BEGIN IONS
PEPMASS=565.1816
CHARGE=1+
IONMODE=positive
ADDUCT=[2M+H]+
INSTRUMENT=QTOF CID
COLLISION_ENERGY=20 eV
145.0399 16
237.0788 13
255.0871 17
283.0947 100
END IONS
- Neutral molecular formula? C13H10N6O2
- Annotate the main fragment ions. 283.0947 C13H11N6O2+
- Proposed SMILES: c1cc(O)c(NC(=O)c2cccc(-n3cnnn3)c2)cn1
- Identify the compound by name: N-(4-hydroxypyridin-3-yl)-3-(1H-1,2,3,4-tetrazol-1-yl)benzamide
